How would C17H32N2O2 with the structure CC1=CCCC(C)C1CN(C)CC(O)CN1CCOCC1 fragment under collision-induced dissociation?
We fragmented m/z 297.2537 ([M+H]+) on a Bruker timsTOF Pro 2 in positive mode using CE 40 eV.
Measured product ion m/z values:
w (<5%):
70.0654 / 88.0758
m (5-30%):
166.1593 / 81.0700 / 210.1851 / 123.1172
s (>30%):
100.0759 / 144.1025
CCS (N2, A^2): 176.9
